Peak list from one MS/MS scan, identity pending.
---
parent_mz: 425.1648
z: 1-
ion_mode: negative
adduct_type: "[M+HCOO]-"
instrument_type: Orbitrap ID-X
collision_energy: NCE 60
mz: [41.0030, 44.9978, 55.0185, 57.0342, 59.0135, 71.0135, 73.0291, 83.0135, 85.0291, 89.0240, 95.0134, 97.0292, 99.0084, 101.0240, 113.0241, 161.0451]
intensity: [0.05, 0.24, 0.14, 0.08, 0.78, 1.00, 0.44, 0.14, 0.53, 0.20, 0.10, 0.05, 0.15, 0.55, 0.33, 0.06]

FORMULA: C16H28O10
SMILES: C=CC(C)(C)OC1OC(COC2OCC(O)(CO)C2O)C(O)C(O)C1O
